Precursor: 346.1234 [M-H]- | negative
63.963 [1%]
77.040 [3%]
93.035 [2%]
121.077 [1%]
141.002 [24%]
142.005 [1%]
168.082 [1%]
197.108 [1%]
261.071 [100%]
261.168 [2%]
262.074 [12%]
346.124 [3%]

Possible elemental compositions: C17H21N3O3S (+0.9 ppm), C17H19ClFN5 (-1.8 ppm), C13H20F2N5O2P (-4.6 ppm), C11H23F2N3O5S (-5.7 ppm), C17H21F4NS (-6.9 ppm); 70 CHNOPSFCl formulas within 10 ppm
What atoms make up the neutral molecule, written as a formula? C17H21N3O3S
Which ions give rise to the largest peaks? 261.071 C13H13N2O2S-; 141.002 C6H5O2S-
Annotated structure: CCCNC(=O)NCc1ccccc1NS(=O)(=O)c1ccccc1
Which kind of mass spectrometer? Bruker timsTOF Pro 2
Energy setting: 20/40/60 eV combined
CCS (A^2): 179.6
